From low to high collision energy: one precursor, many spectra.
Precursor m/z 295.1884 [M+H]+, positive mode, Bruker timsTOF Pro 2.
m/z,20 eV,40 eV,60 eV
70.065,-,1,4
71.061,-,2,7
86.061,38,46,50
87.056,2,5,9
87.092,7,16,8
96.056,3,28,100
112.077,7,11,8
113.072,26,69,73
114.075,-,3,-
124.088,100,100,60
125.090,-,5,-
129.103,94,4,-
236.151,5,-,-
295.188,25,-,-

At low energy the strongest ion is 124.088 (C6H10N3+), but at high energy 96.056 (C4H6N3+) outgrows it.
- So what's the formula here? C13H22N6O2
- Inferred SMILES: CCn1nc(C)c(CNC(=O)N2CCNC(=O)CC2C)n1
